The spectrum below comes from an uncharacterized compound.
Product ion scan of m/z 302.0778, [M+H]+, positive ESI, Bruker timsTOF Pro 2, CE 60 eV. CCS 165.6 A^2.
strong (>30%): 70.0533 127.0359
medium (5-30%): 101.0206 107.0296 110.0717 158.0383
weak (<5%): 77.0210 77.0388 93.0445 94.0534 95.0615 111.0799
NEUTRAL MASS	301.0697
FRAGMENTS	158.0383 C5H8N3OS+; 127.0359 C7H5F2+; 110.0717 C5H8N3+; 107.0296 C7H4F+
DIAGNOSTIC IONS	77.0388 = phenyl
FORMULA	C12H13F2N3O2S
SMILES	c1(NS(=O)(=O)Cc2c(F)cccc2F)c(C)n[nH]c1C
